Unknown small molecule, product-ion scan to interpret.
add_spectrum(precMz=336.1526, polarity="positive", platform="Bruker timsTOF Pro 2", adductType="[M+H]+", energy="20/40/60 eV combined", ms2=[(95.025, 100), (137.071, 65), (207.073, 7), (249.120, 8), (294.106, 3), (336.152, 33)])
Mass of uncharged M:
335.1445
Any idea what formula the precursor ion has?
C17H20F2N3O2+
Interpreted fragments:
137.071 C7H9N2O+; 95.025 C4H3N2O+
Fragment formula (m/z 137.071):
C7H9N2O+
Which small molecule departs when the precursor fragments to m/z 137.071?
C10H11F2NO
Elemental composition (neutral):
C17H19F2N3O2
What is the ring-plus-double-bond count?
9
Structural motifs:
amide, benzene ring, morpholine, pyrazole, aryl fluoride
Resolved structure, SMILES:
CC(C)n1cc(C(=O)N2CCOC(c3ccc(F)c(F)c3)C2)cn1
